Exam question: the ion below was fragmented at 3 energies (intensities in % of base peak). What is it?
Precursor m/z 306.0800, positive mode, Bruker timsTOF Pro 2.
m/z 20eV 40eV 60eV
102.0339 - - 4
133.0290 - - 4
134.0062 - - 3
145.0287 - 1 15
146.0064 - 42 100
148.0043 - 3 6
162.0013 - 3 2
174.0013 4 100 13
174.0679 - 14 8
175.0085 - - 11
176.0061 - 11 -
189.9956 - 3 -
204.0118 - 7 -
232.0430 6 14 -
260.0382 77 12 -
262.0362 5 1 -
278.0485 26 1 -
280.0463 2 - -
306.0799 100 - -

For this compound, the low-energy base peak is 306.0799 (C15H16NO4S+) and the high-energy base peak is 146.0064 (C8H4NS+).
1. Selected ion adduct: [M+H]+
2. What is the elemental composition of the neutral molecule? C15H15NO4S
3. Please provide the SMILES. CCOC(=O)c1nc(-c2ccc3c(c2)OCCCO3)cs1
